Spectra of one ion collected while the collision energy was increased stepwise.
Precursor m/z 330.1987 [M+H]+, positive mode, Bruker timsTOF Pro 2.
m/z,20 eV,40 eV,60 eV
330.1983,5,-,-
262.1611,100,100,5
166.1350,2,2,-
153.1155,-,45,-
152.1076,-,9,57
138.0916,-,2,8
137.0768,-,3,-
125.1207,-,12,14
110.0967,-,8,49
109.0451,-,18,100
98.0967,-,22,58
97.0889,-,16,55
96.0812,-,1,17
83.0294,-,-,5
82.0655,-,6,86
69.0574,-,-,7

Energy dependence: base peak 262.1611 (C16H21FNO+) at low CE -> 109.0451 (C7H6F+) at high CE.
- Neutral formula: C19H24FN3O
- SMILES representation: CC(Cc1cccc(F)c1)C(=O)N1CCCCC1Cn1cccn1
